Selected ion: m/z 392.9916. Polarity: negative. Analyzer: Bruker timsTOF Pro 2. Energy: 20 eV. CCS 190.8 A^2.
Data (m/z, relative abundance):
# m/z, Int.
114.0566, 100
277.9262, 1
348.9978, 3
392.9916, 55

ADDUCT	[M-H]-
FORMULA	C16H15BrN2O3S
FRAGMENTS	114.0566 C5H8NO2-
SMILES	O=C(O)C1CCCN1C(=O)Cc1csc(-c2cccc(Br)c2)n1
